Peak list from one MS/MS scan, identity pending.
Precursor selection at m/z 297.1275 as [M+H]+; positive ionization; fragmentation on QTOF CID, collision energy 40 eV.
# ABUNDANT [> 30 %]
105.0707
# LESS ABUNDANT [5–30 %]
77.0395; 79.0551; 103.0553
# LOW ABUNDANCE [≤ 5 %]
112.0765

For [M+H]+ the neutral molecule weighs 297.1275 - 1.0073 = 296.1202.
32 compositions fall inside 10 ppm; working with C14H20N2O3S (+2.6 ppm; RDBE 6).
Taking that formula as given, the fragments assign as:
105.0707 C8H9+, loss of C6H12N2O3S
103.0553 C8H7+, loss of C6H14N2O3S
79.0551 C6H7+, loss of C8H14N2O3S
77.0395 C6H5+, loss of C8H16N2O3S; phenyl
Product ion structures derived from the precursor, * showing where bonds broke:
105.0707 *c1ccccc1CC
103.0553 *c1ccccc1CC
79.0551 *c1ccccc1*
77.0395 *c1ccccc1*
Answer: 2-ethyl-N-(7-oxoazepan-4-yl)benzene-1-sulfonamide; C14H20N2O3S; CCc1ccccc1S(=O)(=O)NC1CCNC(=O)CC1
